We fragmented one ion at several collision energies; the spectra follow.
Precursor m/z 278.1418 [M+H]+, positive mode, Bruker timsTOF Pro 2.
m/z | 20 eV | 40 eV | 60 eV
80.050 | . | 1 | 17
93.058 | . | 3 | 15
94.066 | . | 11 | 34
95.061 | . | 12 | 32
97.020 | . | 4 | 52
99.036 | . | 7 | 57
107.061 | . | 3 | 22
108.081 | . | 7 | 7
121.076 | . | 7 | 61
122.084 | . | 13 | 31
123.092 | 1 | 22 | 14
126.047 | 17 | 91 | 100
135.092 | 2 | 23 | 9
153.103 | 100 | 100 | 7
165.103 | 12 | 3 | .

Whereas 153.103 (C8H13N2O+) is the most intense fragment under gentle conditions, 126.047 (C5H5FN3+) prevails under harsh ones.
Q: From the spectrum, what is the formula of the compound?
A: C13H16FN5O
Q: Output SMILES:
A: Cn1cc(C2OCCC2CNc2ncc(F)cn2)cn1
Q: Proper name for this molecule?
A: rac-5-fluoro-N-{[(2R,3S)-2-(1-methyl-1H-pyrazol-4-yl)oxolan-3-yl]methyl}pyrimidin-2-amine
